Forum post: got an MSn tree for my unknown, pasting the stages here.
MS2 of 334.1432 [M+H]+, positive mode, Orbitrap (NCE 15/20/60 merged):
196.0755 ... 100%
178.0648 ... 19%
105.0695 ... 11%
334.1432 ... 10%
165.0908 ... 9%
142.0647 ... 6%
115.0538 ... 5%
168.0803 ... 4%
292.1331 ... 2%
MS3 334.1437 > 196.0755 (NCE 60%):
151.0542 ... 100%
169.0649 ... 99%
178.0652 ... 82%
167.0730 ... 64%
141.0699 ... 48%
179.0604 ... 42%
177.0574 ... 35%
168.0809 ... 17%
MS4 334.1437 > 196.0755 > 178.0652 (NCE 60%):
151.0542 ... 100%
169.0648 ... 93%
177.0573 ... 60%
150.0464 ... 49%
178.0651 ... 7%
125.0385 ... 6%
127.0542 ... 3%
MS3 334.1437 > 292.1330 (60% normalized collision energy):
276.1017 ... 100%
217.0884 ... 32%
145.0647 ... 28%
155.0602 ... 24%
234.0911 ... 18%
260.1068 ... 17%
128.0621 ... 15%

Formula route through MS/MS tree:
C21H20NO3+ -(C8H10O2)-> C13H10NO+ -(H2O)-> C13H8N+
C21H20NO3+ -(C2H2O)-> C19H18NO2+
Formula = C21H19NO3
Smiles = COc1ccc(C2CC(=O)Nc3ccc4ccccc4c32)c(OC)c1
